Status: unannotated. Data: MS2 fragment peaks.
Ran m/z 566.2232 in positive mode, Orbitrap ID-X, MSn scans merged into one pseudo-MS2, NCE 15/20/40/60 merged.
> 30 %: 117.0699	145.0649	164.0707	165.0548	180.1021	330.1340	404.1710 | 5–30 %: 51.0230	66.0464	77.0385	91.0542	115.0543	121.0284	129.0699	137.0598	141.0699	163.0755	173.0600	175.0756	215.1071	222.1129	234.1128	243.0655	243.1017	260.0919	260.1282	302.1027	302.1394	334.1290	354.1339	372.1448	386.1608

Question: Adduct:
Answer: [M+H]+
Question: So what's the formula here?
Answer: C27H35NO12
Question: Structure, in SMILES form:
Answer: OC1C(O)C(CO)OC(OC2OC=C(C(=O)OC)C(CC3c4cc(O)c(O)cc4CCN3C(C)=O)C2C=C)C1O
Question: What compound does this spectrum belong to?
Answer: Ipecoside
Question: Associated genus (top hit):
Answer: Carapichea
